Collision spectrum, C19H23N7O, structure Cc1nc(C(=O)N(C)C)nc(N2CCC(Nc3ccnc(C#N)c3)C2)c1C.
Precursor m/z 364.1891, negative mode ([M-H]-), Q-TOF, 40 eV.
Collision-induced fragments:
91.029 26
103.031 171
117.034 25
118.042 999
131.059 39
142.040 215
142.048 57
144.056 70
158.071 247
165.115 22
193.109 110
336.160 115
364.187 23
CCS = 200.0
